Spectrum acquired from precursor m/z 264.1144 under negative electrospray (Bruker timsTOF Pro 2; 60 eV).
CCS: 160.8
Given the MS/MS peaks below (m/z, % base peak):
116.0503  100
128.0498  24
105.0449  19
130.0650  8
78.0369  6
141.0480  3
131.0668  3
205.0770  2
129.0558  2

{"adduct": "[M-H]-", "precursor_ion": "C16H14N3O-", "formula": "C16H15N3O", "rdbe": "11", "groups": "amide, benzene ring, pyridine, indole", "smiles": "O=C(Cc1c[nH]c2ccccc12)NCc1ccccn1"}
